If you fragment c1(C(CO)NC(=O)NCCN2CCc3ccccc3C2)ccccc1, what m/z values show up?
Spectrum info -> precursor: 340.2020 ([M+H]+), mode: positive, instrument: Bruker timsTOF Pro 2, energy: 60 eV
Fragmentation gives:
87.0562 [999]
103.0551 [771]
99.0561 [370]
160.1128 [320]
117.0707 [306]
91.0552 [208]
77.0395 [191]
115.0550 [165]
105.0707 [132]
130.0663 [106]
119.0865 [96]
128.0628 [76]
131.0864 [75]
134.0976 [73]
79.0554 [58]
121.0654 [52]
132.0807 [51]
144.0821 [47]
158.0975 [46]
145.0887 [44]
